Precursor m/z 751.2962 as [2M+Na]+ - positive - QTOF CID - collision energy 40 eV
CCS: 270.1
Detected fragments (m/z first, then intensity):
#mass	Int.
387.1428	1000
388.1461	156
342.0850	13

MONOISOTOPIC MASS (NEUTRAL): 364.1535. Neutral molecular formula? C20H20N4O3. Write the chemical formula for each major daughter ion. 387.1428 C20H20N4NaO3+. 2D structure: CCNC(=O)c1ccccc1NC(=O)c1ccn(-c2ccc(OC)cc2)n1.
